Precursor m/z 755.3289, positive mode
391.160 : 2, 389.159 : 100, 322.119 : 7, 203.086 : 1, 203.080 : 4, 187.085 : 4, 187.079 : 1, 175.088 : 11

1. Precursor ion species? [2M+Na]+
2. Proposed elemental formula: C20H22N4O3
3. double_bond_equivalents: 12
4. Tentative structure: CCNC(=O)c1cccc(NC(=O)Cn2c(=O)n(CC)c3ccccc32)c1
5. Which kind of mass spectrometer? Bruker timsTOF Pro 2
6. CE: 60 eV
7. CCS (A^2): 271.9
